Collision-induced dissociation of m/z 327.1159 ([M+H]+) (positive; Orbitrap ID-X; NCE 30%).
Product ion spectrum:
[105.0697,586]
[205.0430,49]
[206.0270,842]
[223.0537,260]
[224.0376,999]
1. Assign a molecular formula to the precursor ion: C18H19N2O2S+
2. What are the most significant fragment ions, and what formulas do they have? 223.0537 C10H11N2O2S+, 206.0270 C10H8NO2S+, 205.0430 C10H9N2OS+, 105.0697 C8H9+
3. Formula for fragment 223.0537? C10H11N2O2S+
4. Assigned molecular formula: C18H18N2O2S
5. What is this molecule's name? 2,5-DIMETHYL-4-OXO-N-(1-PHENYLETHYL)-4H,5H-THIENO[3,2-C]PYRIDINE-3-CARBOXAMIDE
6. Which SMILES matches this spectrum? Cc1sc2ccn(C)c(=O)c2c1C(=O)NC(C)c1ccccc1
